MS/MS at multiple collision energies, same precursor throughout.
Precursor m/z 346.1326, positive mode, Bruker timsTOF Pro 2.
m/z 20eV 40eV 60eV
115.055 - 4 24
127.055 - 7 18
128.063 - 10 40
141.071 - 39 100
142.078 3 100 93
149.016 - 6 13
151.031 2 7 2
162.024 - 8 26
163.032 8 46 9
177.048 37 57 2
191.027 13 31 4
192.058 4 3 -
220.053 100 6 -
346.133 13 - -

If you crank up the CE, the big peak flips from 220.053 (C12H11ClNO+) to 141.071 (C11H9+).
ADDUCT	[M+H]+
FRAGMENTS	220.053 C12H11ClNO+, 191.027 C11H8ClO+, 177.048 C11H10Cl+, 163.032 C10H8Cl+, 162.024 C10H7Cl+, 149.016 C9H6Cl+, 142.078 C11H10+, 141.071 C11H9+
FORMULA	C18H20ClN3O2
SMILES	c1(Cl)cccc(C2=CCN(C(=O)Nc3c(C)noc3CC)CC2)c1
